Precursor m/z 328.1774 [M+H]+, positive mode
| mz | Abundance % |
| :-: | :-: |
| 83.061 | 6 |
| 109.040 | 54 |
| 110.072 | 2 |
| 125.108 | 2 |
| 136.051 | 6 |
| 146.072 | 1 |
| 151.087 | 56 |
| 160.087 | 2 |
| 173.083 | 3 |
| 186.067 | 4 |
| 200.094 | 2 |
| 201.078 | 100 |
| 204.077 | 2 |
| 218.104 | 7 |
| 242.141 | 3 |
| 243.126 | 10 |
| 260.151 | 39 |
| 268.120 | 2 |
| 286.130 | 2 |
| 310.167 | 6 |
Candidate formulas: C17H21N5O2 (+1.8 ppm), C17H29NOS2 (+3.3 ppm), C14H25ClF3N3 (+3.7 ppm), C16H25NO6 (+5.9 ppm), C15H31Cl2NO2 (-9.4 ppm); 30 CHNOPSFCl formulas within 10 ppm
Formula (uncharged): C17H21N5O2
Note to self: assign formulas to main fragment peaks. 201.078 C10H9N4O+, 151.087 C8H11N2O+, 109.040 C5H5N2O+
Molecular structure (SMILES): n1c(C(=O)Nc2ccc(NC(=O)C3CC3)nc2)cc(C)n1C(C)C
Instrument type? Bruker timsTOF Pro 2
Energy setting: 40 eV
CCS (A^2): 189.2
